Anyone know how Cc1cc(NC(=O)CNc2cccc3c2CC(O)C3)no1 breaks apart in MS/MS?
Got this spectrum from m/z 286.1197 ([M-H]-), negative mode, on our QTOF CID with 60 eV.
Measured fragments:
```
(82.018; 70) C3H2N2O-
(96.034; 9) C4H4N2O-
(97.042; 100) C4H5N2O-
(98.037; 48)
(140.049; 8)
(154.055; 12) C10H6N2-
(155.060; 12)
(170.062; 6) C11H8NO-
```
CCS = 174.2
